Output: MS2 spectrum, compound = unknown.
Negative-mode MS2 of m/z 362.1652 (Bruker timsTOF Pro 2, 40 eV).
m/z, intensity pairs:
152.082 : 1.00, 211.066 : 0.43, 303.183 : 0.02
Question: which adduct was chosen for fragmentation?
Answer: [M-H]-
Question: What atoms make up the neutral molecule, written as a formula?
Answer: C17H25N5O2S
Question: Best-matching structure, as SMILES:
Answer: O=C(Nc1nncs1)C1CCN(C(=O)NCC2CC3CCC2C3)CC1
